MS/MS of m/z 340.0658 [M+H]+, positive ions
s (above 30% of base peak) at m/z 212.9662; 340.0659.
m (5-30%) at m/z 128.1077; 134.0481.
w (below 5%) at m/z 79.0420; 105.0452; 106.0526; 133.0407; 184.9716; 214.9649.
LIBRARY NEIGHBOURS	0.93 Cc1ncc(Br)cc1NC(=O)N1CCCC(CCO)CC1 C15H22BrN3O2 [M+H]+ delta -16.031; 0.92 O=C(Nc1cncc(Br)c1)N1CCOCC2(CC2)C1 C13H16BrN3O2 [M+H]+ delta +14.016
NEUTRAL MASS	339.0582
FORMULA	C14H18BrN3O2
FRAGMENTS	212.9662 C7H6BrN2O+, 184.9716 C6H6BrN2+, 134.0481 C7H6N2O+, 128.1077 C7H14NO+
SMILES	Cc1ncc(Br)cc1NC(=O)N1CCOCC2(CC2)C1
INSTRUMENT	Bruker timsTOF Pro 2
COLLISION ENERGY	20/40/60 eV combined
CCS	173.3
